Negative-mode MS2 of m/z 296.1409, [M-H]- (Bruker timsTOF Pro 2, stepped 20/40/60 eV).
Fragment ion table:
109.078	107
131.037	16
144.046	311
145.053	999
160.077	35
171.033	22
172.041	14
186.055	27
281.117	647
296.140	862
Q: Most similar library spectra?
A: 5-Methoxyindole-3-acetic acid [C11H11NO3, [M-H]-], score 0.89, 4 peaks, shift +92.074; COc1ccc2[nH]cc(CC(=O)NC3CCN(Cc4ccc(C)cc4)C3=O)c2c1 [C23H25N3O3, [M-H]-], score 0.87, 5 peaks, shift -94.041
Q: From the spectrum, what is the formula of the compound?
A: C17H19N3O2
Q: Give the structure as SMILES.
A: c12c(CC(=O)NCCc3ccc[nH]3)c[nH]c1cccc2OC
